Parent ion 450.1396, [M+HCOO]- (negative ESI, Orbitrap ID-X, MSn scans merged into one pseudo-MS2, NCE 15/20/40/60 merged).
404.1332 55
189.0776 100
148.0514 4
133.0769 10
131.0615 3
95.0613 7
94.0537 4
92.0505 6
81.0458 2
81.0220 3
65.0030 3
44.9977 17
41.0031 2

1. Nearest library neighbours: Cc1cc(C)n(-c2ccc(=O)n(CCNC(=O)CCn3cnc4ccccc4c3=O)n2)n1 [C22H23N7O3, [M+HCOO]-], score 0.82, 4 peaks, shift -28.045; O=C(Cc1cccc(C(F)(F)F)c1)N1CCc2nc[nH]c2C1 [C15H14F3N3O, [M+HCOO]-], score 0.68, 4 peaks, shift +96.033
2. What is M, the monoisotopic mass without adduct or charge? 405.1413
3. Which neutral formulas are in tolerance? C19H18F3N5O2 (+0.3 ppm), C15H23F4NO7 (+0.8 ppm), C15H32ClNO5S2 (+0.9 ppm), C14H28ClNO10 (+3.0 ppm), C16H24F5NO3S (+4.2 ppm); 67 CHNOPSFCl formulas within 5 ppm
4. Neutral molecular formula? C19H18F3N5O2
5. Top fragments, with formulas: 404.1332 C19H17F3N5O2-, 189.0776 C9H9N4O-, 148.0514 C7H6N3O-, 95.0613 C5H7N2-, 92.0505 C6H6N-
6. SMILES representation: c1cc(-n2nc(C)cc2C)nn(CCNC(=O)c2cccc(C(F)(F)F)c2)c1=O
